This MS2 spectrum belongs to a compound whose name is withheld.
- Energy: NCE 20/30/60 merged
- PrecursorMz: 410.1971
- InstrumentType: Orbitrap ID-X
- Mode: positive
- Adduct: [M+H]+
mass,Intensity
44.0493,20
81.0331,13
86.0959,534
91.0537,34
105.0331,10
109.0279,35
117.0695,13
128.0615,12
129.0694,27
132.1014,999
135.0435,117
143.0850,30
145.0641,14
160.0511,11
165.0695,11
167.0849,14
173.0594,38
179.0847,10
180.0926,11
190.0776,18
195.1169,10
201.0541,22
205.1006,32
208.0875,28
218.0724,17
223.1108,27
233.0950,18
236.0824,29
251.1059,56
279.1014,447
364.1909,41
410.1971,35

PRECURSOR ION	C24H28NO5+
DIAGNOSTIC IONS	91.0537 = benzyl/tropylium; 86.0959 = leucine/isoleucine immonium
FORMULA	C24H27NO5
RDBE	12
GROUPS	carboxylic acid, phenol, secondary amine, benzene ring
SMILES	Cc1c(Cc2ccccc2)c(=O)oc2c(CNC(CC(C)C)C(=O)O)c(O)ccc12
NAME	EiM07-17296
